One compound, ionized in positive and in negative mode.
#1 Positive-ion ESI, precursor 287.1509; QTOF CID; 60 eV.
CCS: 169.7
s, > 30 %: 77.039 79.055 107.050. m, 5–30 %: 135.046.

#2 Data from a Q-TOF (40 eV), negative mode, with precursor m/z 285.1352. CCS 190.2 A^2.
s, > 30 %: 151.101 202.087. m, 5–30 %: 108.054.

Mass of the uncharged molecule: 286.1436 from 287.1509 as [M+H]+, 286.1425 from 285.1352 as [M-H]-.
1. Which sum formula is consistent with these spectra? C15H18N4O2
2. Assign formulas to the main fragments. from the [M-H]- precursor, 202.087 C12H12NO2-
3. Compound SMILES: Cc1nc(C2CCN(C(=O)c3ccc(C)c(O)c3)C2)n[nH]1
